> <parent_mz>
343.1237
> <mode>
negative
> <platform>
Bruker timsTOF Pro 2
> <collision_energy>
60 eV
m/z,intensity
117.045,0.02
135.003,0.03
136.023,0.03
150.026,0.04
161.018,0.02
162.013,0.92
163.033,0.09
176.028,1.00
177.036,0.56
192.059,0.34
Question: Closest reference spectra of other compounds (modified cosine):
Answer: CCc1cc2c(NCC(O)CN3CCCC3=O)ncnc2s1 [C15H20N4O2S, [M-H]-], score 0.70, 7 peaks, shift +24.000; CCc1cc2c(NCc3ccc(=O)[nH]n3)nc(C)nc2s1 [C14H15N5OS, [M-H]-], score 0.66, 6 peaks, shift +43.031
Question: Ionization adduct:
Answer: [M-H]-
Question: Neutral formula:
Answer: C17H20N4O2S
Question: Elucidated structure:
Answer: CCc1cc2c(N(C)Cc3c[nH]c(C)c(OC)c3=O)ncnc2s1
